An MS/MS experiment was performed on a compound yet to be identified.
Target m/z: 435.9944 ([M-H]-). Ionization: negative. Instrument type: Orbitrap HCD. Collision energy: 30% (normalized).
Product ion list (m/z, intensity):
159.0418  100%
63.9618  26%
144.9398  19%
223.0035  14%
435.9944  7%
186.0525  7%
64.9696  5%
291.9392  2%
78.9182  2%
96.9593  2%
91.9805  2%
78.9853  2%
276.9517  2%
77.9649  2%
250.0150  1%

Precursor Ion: C15H14BrF3N3O2S-
Formula: C15H15BrF3N3O2S
Rdbe: 8
Groups: sulfonamide, benzene ring, pyrazole, trifluoromethyl, aryl bromide
Smiles: O=S(=O)(Cc1ccc(C(F)(F)F)cc1)N1CC(Cn2cc(Br)cn2)C1
